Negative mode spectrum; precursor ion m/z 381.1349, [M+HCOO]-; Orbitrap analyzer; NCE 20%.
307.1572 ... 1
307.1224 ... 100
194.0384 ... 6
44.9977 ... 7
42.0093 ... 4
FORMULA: C14H20N6O2S
SMILES: Cc1sc(-n2cnnn2)c(C(=O)NCCN2CCOCC2)c1C
